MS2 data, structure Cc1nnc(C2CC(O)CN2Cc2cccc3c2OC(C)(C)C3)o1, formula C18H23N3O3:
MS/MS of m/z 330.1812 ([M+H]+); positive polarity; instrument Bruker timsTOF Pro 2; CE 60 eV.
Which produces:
77.0393 Th, 2 (C6H5+)
91.0547 Th, 64 (C7H7+)
105.0705 Th, 19 (C8H9+)
117.0690 Th, 3 (C9H9+)
119.0495 Th, 100 (C8H7O+)
128.0627 Th, 5 (C10H8+)
133.0654 Th, 7 (C9H9O+)
133.1015 Th, 6 (C10H13+)
143.0858 Th, 4 (C11H11+)
146.0731 Th, 4 (C8H8N3+)
161.0968 Th, 50 (C11H13O+)
